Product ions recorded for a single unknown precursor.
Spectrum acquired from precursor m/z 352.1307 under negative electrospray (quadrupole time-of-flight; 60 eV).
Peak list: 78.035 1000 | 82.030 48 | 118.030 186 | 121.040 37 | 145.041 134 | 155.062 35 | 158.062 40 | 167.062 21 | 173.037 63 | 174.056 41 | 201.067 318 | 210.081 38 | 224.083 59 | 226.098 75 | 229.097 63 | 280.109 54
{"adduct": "[M-H]-", "precursor_ion": "C19H18N3O4-", "formula": "C19H19N3O4", "rdbe": "12", "groups": "carboxylic acid; amide; benzene ring; pyridine", "smiles": "c1cc(CNC(=O)C2(C(=O)O)CCC2)cc(NC(=O)c2ccncc2)c1"}
